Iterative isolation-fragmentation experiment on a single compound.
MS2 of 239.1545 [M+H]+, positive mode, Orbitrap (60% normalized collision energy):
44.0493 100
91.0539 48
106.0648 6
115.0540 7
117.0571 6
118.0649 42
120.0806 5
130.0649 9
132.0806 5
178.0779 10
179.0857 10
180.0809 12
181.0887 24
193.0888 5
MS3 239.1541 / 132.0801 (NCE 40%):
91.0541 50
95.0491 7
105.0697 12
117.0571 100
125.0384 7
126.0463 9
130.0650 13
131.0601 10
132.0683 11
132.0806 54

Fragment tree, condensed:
C16H19N2+, minus C7H9N gives C9H10N+
FORMULA: C16H18N2
CLASS: Organoheterocyclic compounds > Tetrahydroisoquinolines > 4-phenyltetrahydroisoquinolines
SMILES: CN1Cc2c(N)cccc2C(c2ccccc2)C1
NAME: Nomifensine
